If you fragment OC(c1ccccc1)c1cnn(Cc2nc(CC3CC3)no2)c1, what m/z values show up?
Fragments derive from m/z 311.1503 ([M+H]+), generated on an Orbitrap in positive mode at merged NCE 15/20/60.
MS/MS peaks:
293.1397	999	C17H17N4O+
187.0866	315	C11H11N2O+
55.0542	275	C4H7+
239.0928	264	C13H11N4O+
157.0760	252	C10H9N2+
169.0762	124	C11H9N2+
105.0334	111	C7H5O+
140.0494	109	C10H6N+
